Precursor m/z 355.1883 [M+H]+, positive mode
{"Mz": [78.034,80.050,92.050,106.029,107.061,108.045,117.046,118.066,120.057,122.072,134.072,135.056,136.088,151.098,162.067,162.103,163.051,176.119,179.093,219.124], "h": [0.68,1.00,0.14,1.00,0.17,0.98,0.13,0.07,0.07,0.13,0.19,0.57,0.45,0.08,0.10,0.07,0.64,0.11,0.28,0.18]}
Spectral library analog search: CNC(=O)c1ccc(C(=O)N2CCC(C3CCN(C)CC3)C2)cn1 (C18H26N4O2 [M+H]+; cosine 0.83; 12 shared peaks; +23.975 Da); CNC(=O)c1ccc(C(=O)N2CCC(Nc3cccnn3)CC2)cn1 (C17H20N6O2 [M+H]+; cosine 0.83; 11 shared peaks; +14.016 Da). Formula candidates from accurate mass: C18H22N6O2 (+1.7 ppm), C20H28F2OS (-5.3 ppm), C11H27FN8S2 (+7.4 ppm); 52 CHNOPSFCl formulas within 10 ppm. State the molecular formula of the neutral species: C18H22N6O2. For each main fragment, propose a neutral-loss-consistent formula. 108.045 C6H6NO+, 106.029 C6H4NO+, 80.050 C5H6N+. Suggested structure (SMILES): CNC(=O)c1ccc(C(=O)N2CCCC(c3nncn3C3CC3)C2)cn1. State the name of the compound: 5-[3-(4-cyclopropyl-4H-1,2,4-triazol-3-yl)piperidine-1-carbonyl]-N-methylpyridine-2-carboxamide. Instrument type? Bruker timsTOF Pro 2. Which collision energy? 60 eV. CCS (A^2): 190.8.
